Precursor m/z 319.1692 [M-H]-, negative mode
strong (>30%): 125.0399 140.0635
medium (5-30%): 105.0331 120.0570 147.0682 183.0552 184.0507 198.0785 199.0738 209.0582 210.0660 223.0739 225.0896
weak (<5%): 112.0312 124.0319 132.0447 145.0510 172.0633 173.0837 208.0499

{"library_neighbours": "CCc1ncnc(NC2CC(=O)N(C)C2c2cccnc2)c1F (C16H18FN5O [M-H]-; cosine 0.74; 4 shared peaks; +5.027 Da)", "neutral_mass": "320.1761", "formula": "C15H21FN6O", "fragments": "225.0896 C11H9N6-, 223.0739 C11H7N6-, 199.0738 C9H7N6-, 140.0635 C6H7FN3-, 120.0570 C6H6N3-", "smiles": "CCc1ncnc(N2CCCCC2c2nc(COC)n[nH]2)c1F", "instrument": "Bruker timsTOF Pro 2", "collision_energy": "60 eV", "ccs": "179.0"}
